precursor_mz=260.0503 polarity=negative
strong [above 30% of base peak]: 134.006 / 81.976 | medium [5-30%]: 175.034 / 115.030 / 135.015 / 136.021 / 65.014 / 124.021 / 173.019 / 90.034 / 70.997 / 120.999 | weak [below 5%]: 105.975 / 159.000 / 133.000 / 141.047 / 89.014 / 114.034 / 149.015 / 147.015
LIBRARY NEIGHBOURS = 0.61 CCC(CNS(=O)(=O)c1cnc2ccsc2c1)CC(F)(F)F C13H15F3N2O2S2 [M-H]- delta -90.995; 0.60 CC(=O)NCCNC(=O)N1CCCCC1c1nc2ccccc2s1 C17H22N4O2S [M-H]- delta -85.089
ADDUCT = [M-H]-
CANDIDATE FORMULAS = C6H10F3N3O5 (+1.2 ppm), C12H11N3O2S (+1.5 ppm), C9H9F2N3O4 (+5.6 ppm), C9H10ClF2N5 (-6.5 ppm), C14H12ClNO2 (+7.4 ppm); 33 CHNOPSFCl formulas within 10 ppm
FORMULA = C12H11N3O2S
FRAGMENTS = 175.034 C9H7N2S-; 135.015 C7H5NS-; 134.006 C7H4NS-
SMILES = Cc1cc(C(=O)Nc2sc(C)c(C)c2C#N)on1
INSTRUMENT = Bruker timsTOF Pro 2
COLLISION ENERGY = 60 eV
CCS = 160.1
